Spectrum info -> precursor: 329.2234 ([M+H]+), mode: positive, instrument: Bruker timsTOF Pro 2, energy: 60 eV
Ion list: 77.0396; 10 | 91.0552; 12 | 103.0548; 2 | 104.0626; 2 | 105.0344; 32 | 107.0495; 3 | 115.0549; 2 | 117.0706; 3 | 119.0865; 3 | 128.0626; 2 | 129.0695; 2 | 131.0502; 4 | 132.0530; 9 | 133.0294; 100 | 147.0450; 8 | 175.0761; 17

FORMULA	C20H28N2O2
SMILES	CCC(CC)CN(CCC#N)C(=O)c1cccc2c1OC(C)(C)C2
